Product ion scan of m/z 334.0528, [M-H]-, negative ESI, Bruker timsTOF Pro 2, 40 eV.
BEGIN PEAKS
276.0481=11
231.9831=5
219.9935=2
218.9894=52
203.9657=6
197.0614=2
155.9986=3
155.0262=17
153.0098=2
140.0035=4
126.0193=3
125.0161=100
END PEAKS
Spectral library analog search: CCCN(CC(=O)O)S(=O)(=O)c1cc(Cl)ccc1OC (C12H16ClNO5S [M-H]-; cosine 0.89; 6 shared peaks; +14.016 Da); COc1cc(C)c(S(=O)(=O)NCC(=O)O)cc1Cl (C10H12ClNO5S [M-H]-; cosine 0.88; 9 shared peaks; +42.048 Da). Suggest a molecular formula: C13H18ClNO5S. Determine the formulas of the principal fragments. 276.0481 C11H15ClNO3S-, 231.9831 C8H7ClNO3S-, 218.9894 C8H8ClO3S-, 155.0262 C8H8ClO-, 125.0161 C7H6Cl-. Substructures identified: carboxylic acid; methoxy; sulfonamide; benzene ring; aryl chloride. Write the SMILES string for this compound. CCCN(CC(=O)O)S(=O)(=O)c1cc(Cl)c(OC)cc1C. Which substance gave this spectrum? 2-(N-propyl-5-chloro-4-methoxy-2-methylbenzenesulfonamido)acetic acid.
